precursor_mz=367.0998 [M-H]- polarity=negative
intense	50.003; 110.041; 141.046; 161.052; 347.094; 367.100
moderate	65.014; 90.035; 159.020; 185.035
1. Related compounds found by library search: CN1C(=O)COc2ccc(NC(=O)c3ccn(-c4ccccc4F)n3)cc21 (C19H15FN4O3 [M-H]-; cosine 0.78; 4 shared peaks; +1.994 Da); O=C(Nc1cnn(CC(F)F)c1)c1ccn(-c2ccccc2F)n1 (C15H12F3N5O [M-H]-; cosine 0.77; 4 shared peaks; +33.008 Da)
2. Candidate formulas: C22H21FS2 (+0.6 ppm), C14H22F6S2 (+1.0 ppm), C16H27Cl2O3P (-1.1 ppm), C14H25O7PS (+3.3 ppm), C19H14F2N4O2 (-3.8 ppm); 65 CHNOPSFCl formulas within 5 ppm
3. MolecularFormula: C19H14F2N4O2
4. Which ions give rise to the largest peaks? 347.094 C19H12FN4O2-; 161.052 C9H6FN2-; 141.046 C9H5N2-; 110.041 C6H5FN-; 50.003 C3N-
5. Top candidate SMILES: C=CC(=O)Nc1cc(NC(=O)c2cnn(-c3ccccc3F)c2)ccc1F
6. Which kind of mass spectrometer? Orbitrap ID-X, MSn scans merged into one pseudo-MS2
7. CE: merged NCE 20/30/40/60
